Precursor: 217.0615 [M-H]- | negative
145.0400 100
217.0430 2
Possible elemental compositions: C8H14ClF3O (+1.1 ppm), C11H10N2O3 (-1.7 ppm), C6H11ClN6O (+2.2 ppm); 6 CHNOPSFCl formulas within 5 ppm. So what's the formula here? C11H10N2O3. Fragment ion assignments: 145.0400 C8H5N2O-. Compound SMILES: O=C(O)CCn1ncc(=O)c2ccccc21. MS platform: Orbitrap ID-X. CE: NCE 20%.
